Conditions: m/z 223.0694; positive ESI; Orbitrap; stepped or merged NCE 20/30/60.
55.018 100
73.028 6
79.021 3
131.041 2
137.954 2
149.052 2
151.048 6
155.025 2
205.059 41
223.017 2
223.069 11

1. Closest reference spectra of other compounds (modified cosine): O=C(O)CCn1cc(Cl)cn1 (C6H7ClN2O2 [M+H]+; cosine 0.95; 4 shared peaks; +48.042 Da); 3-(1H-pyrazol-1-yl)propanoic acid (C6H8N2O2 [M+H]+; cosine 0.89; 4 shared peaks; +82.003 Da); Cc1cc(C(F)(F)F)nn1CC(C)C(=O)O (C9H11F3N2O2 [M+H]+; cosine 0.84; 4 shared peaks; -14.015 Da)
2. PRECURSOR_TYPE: [M+H]+
3. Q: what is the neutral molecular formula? C8H9F3N2O2
4. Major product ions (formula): 205.059 C8H8F3N2O+; 151.048 C5H6F3N2+; 73.028 C3H5O2+; 55.018 C3H3O+
5. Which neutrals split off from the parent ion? H2O (water) to 205.059
6. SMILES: FC(F)(F)c1cc(C)n(CCC(=O)O)n1
